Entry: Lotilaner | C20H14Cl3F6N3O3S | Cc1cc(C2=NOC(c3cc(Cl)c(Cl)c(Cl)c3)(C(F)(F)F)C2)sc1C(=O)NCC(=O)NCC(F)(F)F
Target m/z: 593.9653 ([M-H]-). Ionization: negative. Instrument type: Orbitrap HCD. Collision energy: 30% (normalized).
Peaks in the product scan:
faint (0-5%): 136.0225 / 153.0279 / 341.9305 / 411.9342. moderate (5-30%): 57.9755. intense (30-100%): 161.0167 / 181.0229.
